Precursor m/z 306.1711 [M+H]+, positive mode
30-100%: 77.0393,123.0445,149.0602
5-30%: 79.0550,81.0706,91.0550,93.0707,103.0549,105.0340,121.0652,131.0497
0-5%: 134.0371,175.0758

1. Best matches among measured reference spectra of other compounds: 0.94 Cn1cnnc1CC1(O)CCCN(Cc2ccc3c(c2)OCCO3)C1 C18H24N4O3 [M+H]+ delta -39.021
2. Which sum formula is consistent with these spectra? C17H23NO4
3. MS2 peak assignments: 149.0602 C9H9O2+, 123.0445 C7H7O2+, 77.0393 C6H5+
4. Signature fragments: 77.0393 = phenyl
5. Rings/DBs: 7
6. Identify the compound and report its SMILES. COCC(=O)NCC1(c2ccc3c(c2)OCCO3)CCCC1
7. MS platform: Bruker timsTOF Pro 2
8. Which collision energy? 60 eV
9. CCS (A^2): 171.7
